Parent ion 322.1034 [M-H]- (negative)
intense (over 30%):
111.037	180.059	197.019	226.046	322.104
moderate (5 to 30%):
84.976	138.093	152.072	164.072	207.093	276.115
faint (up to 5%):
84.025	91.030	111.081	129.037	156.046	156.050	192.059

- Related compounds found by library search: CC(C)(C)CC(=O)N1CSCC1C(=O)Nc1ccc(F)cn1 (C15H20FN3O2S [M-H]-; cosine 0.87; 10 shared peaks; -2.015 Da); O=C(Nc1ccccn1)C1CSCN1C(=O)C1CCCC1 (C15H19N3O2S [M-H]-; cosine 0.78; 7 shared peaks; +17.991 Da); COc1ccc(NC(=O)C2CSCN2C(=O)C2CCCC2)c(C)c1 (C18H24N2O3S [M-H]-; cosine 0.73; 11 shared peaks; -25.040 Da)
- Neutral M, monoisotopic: 323.1104
- Formula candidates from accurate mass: C15H18FN3O2S (+0.9 ppm), C10H19ClFN7S (+3.6 ppm), C8H21ClF2N5O2P (+5.4 ppm), C17H19ClFNO2 (+5.7 ppm), C7H17ClF3N7O2 (+6.9 ppm); 53 CHNOPSFCl formulas within 10 ppm
- Neutral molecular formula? C15H18FN3O2S
- Fragmentation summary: 276.115 C14H15FN3O2-; 226.046 C9H9FN3OS-; 197.019 C8H6FN2OS-; 180.059 C8H7FN3O-; 164.072 C9H10NO2-; 152.072 C8H10NO2-; 111.037 C5H4FN2-; 84.976 C3HOS-
- Groups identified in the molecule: amide, thioether, pyridine, aryl fluoride
- Structure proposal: O=C(Nc1ccc(F)cn1)C1CSCN1C(=O)C1CCCC1
- Proposed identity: 3-cyclopentanecarbonyl-N-(5-fluoropyridin-2-yl)-1,3-thiazolidine-4-carboxamide
- Instrument: Bruker timsTOF Pro 2
- Which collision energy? 20/40/60 eV combined
- CCS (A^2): 175.5
